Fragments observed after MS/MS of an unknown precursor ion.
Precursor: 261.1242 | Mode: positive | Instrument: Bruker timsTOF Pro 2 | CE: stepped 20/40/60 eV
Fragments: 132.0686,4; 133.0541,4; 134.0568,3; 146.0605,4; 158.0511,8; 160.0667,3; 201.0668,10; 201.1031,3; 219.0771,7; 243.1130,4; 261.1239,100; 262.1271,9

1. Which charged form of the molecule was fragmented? [M+H]+
2. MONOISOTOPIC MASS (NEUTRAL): 260.1161
3. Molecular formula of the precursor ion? C14H17N2O3+
4. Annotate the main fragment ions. 243.1130 C14H15N2O2+; 219.0771 C11H11N2O3+; 201.0668 C11H9N2O2+
5. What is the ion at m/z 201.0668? C11H9N2O2+
6. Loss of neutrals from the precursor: H2O (water) to 243.1130; C3H6 (propene) to 219.0771
7. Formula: C14H16N2O3
8. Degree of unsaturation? 8
9. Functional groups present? carboxylic acid, methoxy, benzene ring, pyrazole
10. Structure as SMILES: c1cc(-n2ncc(C(=O)O)c2C(C)C)ccc1OC
11. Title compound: 1-(4-methoxyphenyl)-5-(propan-2-yl)-1H-pyrazole-4-carboxylic acid
